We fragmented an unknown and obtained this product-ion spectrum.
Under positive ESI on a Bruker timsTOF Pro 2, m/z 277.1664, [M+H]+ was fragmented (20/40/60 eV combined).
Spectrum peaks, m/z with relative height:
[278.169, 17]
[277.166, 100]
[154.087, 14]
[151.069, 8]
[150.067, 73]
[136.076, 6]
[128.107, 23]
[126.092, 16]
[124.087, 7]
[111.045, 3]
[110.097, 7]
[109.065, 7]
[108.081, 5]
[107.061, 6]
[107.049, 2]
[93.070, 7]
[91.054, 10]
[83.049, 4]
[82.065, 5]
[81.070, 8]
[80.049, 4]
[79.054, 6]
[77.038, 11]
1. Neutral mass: 276.1586
2. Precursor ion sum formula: C14H21N4O2+
3. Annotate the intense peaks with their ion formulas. 150.067 C7H8N3O+, 128.107 C7H14NO+, 126.092 C7H12NO+
4. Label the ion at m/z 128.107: C7H14NO+
5. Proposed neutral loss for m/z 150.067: C7H13NO
6. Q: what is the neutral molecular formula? C14H20N4O2
7. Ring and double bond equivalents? 7
8. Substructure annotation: alcohol, urea, pyrrolidine
9. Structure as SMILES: C12C(O)CCC1CCN2C(=O)Nc1cc(C)c(C)nn1
